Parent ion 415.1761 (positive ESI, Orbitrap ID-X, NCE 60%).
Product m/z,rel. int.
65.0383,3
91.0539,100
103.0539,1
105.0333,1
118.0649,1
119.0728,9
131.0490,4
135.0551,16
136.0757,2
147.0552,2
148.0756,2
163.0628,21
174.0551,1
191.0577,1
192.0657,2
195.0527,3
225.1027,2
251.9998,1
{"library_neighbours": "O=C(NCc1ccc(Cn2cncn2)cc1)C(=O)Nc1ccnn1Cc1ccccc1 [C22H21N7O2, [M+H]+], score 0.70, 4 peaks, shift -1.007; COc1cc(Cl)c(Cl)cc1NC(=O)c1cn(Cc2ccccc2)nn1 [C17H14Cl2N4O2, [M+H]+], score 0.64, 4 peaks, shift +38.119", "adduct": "[M+H]+", "neutral_mass": "414.1692", "formula": "C24H22N4O3", "fragments": "163.0628 C9H9NO2+; 119.0728 C8H9N+; 91.0539 C7H7+", "diagnostic_ions": "91.0539 = benzyl/tropylium", "rdbe": "16", "smiles": "CC(NC(=O)OCc1ccccc1)c1ccc(C(=O)Nc2ccnc3[nH]ccc23)cc1"}
